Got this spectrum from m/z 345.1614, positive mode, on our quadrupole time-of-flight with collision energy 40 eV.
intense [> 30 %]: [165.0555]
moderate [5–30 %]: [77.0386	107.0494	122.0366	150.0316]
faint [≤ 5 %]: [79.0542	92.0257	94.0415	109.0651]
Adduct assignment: [M+H]+. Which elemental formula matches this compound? C19H21FN2O3. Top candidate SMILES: COc1ccc(OC)c(C(=O)Nc2c(F)cccc2N2CCCC2)c1.
